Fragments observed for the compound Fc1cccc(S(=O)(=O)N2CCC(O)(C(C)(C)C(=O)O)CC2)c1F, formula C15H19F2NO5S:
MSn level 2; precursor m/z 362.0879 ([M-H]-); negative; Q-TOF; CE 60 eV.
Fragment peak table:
191.992 7
171.989 5
158.991 3
113.021 100
112.023 3
112.013 11
110.018 4
93.016 15
93.014 5
87.046 66
77.967 8
69.035 8
Collision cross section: 178.5
